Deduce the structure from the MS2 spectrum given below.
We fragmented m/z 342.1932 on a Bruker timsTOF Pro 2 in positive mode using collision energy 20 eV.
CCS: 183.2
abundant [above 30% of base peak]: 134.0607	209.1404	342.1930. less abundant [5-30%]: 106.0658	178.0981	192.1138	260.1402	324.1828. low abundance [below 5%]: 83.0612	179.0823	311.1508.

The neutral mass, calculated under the [M+H]+ assumption, is 342.1932 - 1.0073 = 341.1859 Da.
A 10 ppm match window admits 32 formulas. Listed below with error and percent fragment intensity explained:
C15H24FN5O3 -1.2 ppm, 95%
C9H25FN9O2P +1.9 ppm, 94%
C18H23N5O2 +2.2 ppm, 99%
C13H24ClN9 +4.7 ppm, 92%
C15H27N5O2S -7.7 ppm, 92%
The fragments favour C18H23N5O2 (+2.2 ppm; RDBE 10).
Fragment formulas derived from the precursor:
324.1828 C18H22N5O+, loss of water (H2O)
260.1402 C14H18N3O2+, loss of C4H6N2
209.1404 C10H17N4O+, loss of C8H7NO
192.1138 C10H14N3O+, loss of C8H10N2O
178.0981 C9H12N3O+, loss of C9H12N2O
134.0607 C8H8NO+, loss of C10H16N4O
106.0658 C7H8N+, loss of C11H16N4O2
The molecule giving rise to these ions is CN1C(=O)CCC(NC(=O)c2cc[nH]c2C2CC2)C1c1nccn1C (C18H23N5O2).
